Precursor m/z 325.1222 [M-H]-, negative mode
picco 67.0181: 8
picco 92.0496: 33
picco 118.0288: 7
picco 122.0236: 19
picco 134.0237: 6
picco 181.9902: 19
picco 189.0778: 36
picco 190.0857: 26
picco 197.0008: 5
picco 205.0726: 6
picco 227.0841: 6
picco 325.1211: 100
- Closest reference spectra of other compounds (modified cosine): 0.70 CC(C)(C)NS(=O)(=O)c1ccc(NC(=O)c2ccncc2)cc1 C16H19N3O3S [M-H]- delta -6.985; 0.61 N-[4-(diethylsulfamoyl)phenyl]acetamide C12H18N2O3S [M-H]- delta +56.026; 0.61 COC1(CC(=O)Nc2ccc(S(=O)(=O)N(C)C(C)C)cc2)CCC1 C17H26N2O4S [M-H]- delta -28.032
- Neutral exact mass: 326.1300
- What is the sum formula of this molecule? C15H22N2O4S
- Annotate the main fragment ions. 190.0857 C11H12NO2-, 189.0778 C11H11NO2-, 181.9902 C7H4NO3S-, 92.0496 C6H6N-, 67.0181 C4H3O-
- Structure, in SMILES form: CC(C)(C)NS(=O)(=O)c1ccc(NC(=O)C2CCCO2)cc1
- MS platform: Orbitrap ID-X
- Collision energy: NCE 20/45/60 merged
